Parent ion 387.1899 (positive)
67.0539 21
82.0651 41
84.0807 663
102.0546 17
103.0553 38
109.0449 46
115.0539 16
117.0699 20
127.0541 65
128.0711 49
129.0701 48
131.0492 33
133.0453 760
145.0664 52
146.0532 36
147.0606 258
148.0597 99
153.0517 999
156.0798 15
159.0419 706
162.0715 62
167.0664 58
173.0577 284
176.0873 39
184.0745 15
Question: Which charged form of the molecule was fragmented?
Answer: [M+H]+
Question: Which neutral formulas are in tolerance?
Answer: C16H27ClN6O3 (-1.8 ppm), C19H25F3N2O3 (+2.3 ppm), C20H32FO2PS (-4.8 ppm), C17H25ClF2N6 (+7.5 ppm), C15H28F2N2O7 (-9.9 ppm); 85 CHNOPSFCl formulas within 10 ppm
Question: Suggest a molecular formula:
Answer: C19H25F3N2O3
Question: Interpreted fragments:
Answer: 173.0577 C9H8F3+, 167.0664 C10H9F2+, 159.0419 C8H6F3+, 147.0606 C10H8F+, 133.0453 C9H6F+, 128.0711 C6H10NO2+, 127.0541 C10H7+, 84.0807 C5H10N+
Question: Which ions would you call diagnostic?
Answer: 84.0807 = tetrahydropyridinium (piperidine type)
Question: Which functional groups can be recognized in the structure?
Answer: carboxylic acid, amide, tertiary amine, benzene ring, piperidine, trifluoromethyl
Question: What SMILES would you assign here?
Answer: CC(CC(=O)N1CCC(N(C)CC(=O)O)CC1)c1ccccc1C(F)(F)F
Question: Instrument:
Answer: Bruker timsTOF Pro 2
Question: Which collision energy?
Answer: 60 eV
Question: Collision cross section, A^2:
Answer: 186.2
